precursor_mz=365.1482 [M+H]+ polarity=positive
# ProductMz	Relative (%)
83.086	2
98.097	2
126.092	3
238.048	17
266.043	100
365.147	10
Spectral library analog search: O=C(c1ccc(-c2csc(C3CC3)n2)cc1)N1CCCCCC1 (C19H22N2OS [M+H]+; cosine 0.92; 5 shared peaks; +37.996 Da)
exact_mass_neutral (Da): 364.1399
Which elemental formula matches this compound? C19H19F3N2O2
Give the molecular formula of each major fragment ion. 266.043 C13H7F3NO2+, 238.048 C12H7F3NO+
Output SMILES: O=C(c1ccc(Oc2ccc(C(F)(F)F)cn2)cc1)N1CCCCCC1
MS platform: Bruker timsTOF Pro 2
Energy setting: 40 eV
Collision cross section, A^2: 189.9
